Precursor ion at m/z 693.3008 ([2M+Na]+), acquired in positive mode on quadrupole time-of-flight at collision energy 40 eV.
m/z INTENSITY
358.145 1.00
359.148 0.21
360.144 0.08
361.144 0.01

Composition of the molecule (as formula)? C18H25NO3S.
